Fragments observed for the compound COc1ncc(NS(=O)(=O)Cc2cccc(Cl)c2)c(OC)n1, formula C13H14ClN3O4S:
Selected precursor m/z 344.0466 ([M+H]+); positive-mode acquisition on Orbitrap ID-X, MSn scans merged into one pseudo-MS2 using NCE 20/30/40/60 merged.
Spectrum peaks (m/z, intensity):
mz,intensity
96.0443,23
97.0395,60
107.0602,26
126.0660,86
135.0551,45
140.0454,48
155.0688,85
344.0461,100
